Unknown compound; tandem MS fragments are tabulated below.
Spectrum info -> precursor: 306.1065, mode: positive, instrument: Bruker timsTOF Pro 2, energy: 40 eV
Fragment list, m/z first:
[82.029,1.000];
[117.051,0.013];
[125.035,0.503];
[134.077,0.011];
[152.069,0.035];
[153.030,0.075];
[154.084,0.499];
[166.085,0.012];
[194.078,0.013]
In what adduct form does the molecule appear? [M+H]+. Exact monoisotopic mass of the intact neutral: 305.0987. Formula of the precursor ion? C12H15F3N3O3+. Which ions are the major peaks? 154.084 C6H11F3N+; 153.030 C6H5N2O3+; 82.029 C4H4NO+. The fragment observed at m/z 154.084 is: C6H11F3N+. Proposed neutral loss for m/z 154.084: C6H4N2O3. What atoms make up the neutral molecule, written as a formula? C12H14F3N3O3. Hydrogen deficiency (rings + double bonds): 6. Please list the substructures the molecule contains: amide; piperidine; pyrimidine; trifluoromethyl. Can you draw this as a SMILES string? O=C(Cn1ccc(=O)[nH]c1=O)N1CCCC(C(F)(F)F)C1. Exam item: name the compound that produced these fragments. 1-{2-oxo-2-[3-(trifluoromethyl)piperidin-1-yl]ethyl}-1,2,3,4-tetrahydropyrimidine-2,4-dione.
